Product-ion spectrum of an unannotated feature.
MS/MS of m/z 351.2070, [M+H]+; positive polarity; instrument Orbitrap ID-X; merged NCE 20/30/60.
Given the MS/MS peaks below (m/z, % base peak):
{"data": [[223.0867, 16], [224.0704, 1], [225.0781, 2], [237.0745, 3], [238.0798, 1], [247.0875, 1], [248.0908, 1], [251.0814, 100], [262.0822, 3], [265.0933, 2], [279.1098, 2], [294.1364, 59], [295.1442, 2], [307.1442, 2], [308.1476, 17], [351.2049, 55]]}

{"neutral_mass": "350.1994", "precursor_ion": "C22H27N2O2+", "fragments": "294.1364 C18H18N2O2+; 251.0814 C15H11N2O2+; 223.0867 C14H11N2O+", "formula": "C22H26N2O2", "rdbe": "11", "class": "Anthraquinones", "groups": "ketone, aniline nitrogen, benzene ring", "smiles": "CCCCNc1ccc(NCCCC)c2c1C(=O)c1ccccc1C2=O", "name": "Solvent blue 35"}
